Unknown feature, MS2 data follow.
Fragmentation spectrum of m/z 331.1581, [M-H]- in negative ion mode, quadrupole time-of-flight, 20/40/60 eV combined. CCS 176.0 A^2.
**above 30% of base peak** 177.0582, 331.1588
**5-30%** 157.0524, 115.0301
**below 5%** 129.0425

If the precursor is [M-H]-, then M = 331.1581 + 1.0073 = 332.1654 Da.
Formula: C17H21FN4O2, +1.6 ppm, RDBE 9 (one of 40 candidates at 10 ppm).
Consistent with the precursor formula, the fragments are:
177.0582 C8H6FN4-, loss of C9H14O2
157.0524 C8H5N4-, loss of C9H15FO2
Proposed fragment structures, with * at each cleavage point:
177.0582 *Nc1cccc(F)c1-c1nc[nH]n1
157.0524 *Nc1cccc(*)c1-c1nc[nH]n1
All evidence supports C17H21FN4O2 with the connectivity O=C(CCCC1CCOCC1)Nc1cccc(F)c1-c1nc[nH]n1.
